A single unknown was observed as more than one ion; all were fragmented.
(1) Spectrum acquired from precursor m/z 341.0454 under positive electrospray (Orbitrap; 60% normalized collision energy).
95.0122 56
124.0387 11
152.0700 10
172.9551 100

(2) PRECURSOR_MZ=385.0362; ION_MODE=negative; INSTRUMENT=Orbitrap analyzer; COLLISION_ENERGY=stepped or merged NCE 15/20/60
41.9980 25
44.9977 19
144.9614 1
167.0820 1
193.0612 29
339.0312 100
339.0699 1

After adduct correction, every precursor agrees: 340.0381 from 341.0454 as [M+H]+; 340.0380 from 385.0362 as [M+HCOO]-.
1. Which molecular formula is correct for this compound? C15H14Cl2N2O3
2. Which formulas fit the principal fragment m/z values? from the [M+H]+ precursor, 172.9551 C7H3Cl2O+; 152.0700 C8H10NO2+; 124.0387 C6H6NO2+; 95.0122 C5H3O2+
3. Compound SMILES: O=C(NCCCNC(=O)c1cc(Cl)ccc1Cl)c1ccco1
4. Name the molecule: N-{3-[(2,5-dichlorobenzoyl)amino]propyl}-2-furamide
